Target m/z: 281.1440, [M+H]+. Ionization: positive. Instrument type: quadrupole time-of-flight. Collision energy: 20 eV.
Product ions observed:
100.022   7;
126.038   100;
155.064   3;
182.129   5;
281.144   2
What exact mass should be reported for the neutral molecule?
280.1358
Formula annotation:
C13H20N4OS
Tentative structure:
Cc1csc(C(C)NCc2nc(C(C)(C)C)no2)n1
